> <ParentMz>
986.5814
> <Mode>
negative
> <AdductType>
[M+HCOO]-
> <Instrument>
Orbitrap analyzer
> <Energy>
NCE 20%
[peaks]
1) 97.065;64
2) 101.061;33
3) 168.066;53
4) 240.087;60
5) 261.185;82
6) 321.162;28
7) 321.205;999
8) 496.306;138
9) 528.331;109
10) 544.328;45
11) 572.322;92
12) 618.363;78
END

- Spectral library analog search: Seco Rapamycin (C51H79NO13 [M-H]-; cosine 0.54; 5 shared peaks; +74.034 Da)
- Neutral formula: C53H83NO13
- Annotated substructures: ester, amide, ketone, alcohol, methoxy, piperidine
- In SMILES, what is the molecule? CCOC(=O)C1CCCCN1C(=O)C(=O)C1(O)OC(CC(OC)C(C)=CC=CC=CC(C)CC(C)C(=O)C(OC)C(O)C(C)=CC(C)C(=O)C=CC(C)CC2CCC(O)C(OC)C2)CCC1C
- Proper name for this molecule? Seco Rapamycin ethyl ester
